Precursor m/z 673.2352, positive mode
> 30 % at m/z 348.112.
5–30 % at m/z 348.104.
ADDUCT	[2M+Na]+
FORMULA	C18H16FN3O2
FRAGMENTS	348.112 C18H16FN3NaO2+
INSTRUMENT	Bruker timsTOF Pro 2
COLLISION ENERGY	40 eV
CCS	243.8
